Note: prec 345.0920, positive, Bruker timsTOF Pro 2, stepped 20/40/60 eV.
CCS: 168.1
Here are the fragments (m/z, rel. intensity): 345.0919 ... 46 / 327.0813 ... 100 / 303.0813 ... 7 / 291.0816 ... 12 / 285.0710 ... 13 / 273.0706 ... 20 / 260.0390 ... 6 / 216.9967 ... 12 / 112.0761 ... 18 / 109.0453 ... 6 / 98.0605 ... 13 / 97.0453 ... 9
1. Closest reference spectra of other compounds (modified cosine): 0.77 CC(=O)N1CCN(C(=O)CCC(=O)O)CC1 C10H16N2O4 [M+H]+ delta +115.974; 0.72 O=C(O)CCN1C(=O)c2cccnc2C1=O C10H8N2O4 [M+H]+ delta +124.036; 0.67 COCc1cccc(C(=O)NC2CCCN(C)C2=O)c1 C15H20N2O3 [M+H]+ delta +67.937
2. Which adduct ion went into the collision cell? [M+H]+
3. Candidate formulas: C14H17FN2O5S (+1.5 ppm), C12H20ClF2N2O3P (-6.1 ppm), C14H20ClF3O2S (+6.6 ppm); 104 CHNOPSFCl formulas within 10 ppm
4. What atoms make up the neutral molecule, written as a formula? C14H17FN2O5S
5. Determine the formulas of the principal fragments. 327.0813 C14H16FN2O4S+, 273.0706 C11H14FN2O3S+, 112.0761 C6H10NO+
6. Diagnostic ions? 109.0453 = fluorobenzyl
7. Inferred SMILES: Cc1cc(C(=O)O)c(F)c(S(=O)(=O)N2CCC(=O)N(C)CC2)c1
8. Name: 2-fluoro-5-methyl-3-[(4-methyl-5-oxo-1,4-diazepan-1-yl)sulfonyl]benzoic acid
